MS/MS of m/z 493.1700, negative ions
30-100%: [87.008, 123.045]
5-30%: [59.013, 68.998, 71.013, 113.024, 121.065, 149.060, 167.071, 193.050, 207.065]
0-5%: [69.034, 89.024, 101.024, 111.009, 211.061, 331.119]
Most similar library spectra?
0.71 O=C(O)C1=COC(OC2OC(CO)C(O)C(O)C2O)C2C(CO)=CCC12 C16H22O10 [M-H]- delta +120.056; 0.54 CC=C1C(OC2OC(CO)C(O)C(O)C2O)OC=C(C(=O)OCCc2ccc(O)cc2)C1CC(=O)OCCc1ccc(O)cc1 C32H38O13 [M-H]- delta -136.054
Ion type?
[M-H]-
Formulas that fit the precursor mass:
C22H36Cl2N2O4S (0.0 ppm), C19H34Cl2F2N2O6 (+2.2 ppm), C24H30O11 (-3.1 ppm), C20H35ClN4O4S2 (-3.1 ppm), C16H32ClFN4O10 (-3.7 ppm); 180 CHNOPSFCl formulas within 5 ppm
Molecular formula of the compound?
C24H30O11
Motif-indicating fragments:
113.024 = hexuronic-acid or hexose ring fragment, 59.013 = acetate or sugar cross-ring ion
State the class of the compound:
Lipids and lipid-like molecules > Prenol lipids
Contained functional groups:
ester; ketone; phenol; alcohol; glycoside; benzene ring
Resolved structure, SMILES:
O(CCc1ccc(O)cc1)C(=O)C1=COC(OC2OC(CO)C(O)C(O)C2O)C2C(C)C(=O)CC12
Record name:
Syringopicroside
Organism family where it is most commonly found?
Oleaceae
MS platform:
Orbitrap ID-X
Collision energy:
NCE 60
